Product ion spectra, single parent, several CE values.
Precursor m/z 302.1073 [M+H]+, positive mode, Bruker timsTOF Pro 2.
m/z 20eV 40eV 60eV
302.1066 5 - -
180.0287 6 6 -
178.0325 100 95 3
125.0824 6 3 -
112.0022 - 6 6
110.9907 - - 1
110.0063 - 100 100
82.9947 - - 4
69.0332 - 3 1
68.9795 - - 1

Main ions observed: 178.0325 C9H8NOS+
Based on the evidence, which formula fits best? C14H15N5OS
Elucidated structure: Cc1oc(-c2ccsc2)nc1CN1CCn2ncnc2C1
